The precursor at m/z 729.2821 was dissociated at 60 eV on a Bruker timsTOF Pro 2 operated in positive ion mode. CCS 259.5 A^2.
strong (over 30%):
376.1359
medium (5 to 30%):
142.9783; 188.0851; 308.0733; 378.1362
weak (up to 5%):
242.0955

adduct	[2M+Na]+
formula	C18H24FNO3S
groups	amide; sulfone; benzene ring; aryl fluoride
smiles	O=C(CCS(=O)(=O)C1CCCC1)NCC1(c2ccc(F)cc2)CC1
